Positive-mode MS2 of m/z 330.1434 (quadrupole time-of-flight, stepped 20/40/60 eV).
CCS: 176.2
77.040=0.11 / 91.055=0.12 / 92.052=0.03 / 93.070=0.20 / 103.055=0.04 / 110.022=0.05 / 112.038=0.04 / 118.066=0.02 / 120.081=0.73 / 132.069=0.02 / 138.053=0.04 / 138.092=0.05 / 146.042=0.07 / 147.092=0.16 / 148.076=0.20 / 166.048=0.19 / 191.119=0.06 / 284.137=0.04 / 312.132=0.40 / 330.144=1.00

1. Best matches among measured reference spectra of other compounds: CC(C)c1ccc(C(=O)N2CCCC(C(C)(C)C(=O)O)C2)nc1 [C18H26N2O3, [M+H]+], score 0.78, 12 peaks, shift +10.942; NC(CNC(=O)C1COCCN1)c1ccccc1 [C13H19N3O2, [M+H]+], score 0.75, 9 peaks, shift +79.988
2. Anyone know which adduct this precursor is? [M+H]+
3. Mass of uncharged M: 329.1351
4. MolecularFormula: C15H18F3N3O2
5. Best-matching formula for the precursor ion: C15H19F3N3O2+
6. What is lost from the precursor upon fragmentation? H2O (water) to 312.132
7. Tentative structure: CC(C)c1ccc(C(=O)NC2CCN(CC(F)(F)F)C2=O)nc1
8. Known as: N-[2-oxo-1-(2,2,2-trifluoroethyl)pyrrolidin-3-yl]-5-(propan-2-yl)pyridine-2-carboxamide
